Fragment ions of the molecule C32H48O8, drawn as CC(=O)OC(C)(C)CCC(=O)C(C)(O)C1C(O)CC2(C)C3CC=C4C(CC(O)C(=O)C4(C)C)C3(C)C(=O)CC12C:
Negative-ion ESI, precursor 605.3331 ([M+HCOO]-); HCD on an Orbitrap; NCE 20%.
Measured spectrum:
abundant (> 30 %): 59.0134 [C2H3O2-]
less abundant (5–30 %): 481.2959 [C30H41O5-], 499.3066 [C30H43O6-], 559.3277 [C32H47O8-]
low abundance (≤ 5 %): 541.3176 [C32H45O7-]
